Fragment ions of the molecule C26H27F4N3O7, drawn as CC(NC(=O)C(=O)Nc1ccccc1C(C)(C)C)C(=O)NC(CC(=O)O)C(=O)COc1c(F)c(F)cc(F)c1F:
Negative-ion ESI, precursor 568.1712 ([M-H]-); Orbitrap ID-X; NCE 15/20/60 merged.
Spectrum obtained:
84.0449:5 86.0606:4 97.0403:3 112.0400:4 137.0718:3 148.1129:15 155.0824:4 164.9966:34 183.0770:12 340.1652:11 358.1757:100 402.1660:3
